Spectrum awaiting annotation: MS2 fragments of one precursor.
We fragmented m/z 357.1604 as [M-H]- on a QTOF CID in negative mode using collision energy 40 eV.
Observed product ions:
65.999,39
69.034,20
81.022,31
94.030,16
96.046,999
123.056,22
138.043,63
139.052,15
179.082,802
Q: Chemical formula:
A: C23H22N2O2
Q: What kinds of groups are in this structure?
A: amide; benzene ring
Q: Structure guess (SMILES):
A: C(=O)(NCC1CC2c3ccccc3C1c1ccccc12)c1c(C)noc1C
